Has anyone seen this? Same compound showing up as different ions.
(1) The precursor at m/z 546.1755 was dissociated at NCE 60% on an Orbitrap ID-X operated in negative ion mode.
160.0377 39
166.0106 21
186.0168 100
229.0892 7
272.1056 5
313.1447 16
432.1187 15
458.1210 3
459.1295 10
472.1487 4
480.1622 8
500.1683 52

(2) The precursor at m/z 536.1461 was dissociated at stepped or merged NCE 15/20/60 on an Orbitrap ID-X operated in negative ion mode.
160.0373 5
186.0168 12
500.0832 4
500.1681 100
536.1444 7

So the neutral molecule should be 501.1773 from 546.1755 as [M+HCOO]-, 501.1767 from 536.1461 as [M+Cl]-.
Q: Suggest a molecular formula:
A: C28H22F3N5O
Q: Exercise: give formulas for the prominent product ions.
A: from the [M+HCOO]- precursor, 500.1683 C28H21F3N5O-, 313.1447 C20H17N4-, 186.0168 C8H3F3NO-, 166.0106 C8H2F2NO-, 160.0377 C7H5F3N-
Q: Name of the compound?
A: FGFR1/DDR2 inhibitor 1
Q: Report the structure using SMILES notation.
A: Cc1ccc(C(=O)Nc2cccc(C(F)(F)F)c2)cc1-c1ccc2c(-c3cnn(C4CC4)c3)n[nH]c2c1
